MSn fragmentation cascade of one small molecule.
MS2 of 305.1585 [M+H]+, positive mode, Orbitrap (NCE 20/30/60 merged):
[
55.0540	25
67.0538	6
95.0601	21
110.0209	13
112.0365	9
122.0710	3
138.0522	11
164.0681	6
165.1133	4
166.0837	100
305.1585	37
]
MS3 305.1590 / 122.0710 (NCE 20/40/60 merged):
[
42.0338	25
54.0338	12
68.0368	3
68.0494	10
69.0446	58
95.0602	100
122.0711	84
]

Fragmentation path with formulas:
C13H20F3N4O+, minus C7H12F3NO gives C6H8N3+
1. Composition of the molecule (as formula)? C13H19F3N4O
2. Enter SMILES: CC(C(=O)NC1CCN(CC(F)(F)F)CC1)n1cccn1
